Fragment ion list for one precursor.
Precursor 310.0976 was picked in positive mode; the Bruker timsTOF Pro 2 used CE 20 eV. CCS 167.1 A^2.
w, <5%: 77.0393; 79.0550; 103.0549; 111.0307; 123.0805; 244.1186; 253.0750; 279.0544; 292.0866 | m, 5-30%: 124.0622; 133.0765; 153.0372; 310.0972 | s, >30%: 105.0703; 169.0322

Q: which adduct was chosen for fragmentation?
[M+H]+
What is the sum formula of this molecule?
C12H15N5O3S
Assigned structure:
CNC(=O)c1nn[nH]c1NS(=O)(=O)c1ccc(C)c(C)c1
